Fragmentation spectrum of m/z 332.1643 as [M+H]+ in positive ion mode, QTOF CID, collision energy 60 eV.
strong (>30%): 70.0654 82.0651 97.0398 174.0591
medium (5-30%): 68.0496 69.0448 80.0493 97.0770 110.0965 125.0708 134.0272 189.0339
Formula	C14H25N3O4S
Smiles	C1CC(N2CCCS2(=O)=O)CN1C(=O)NC1CCCC1OC
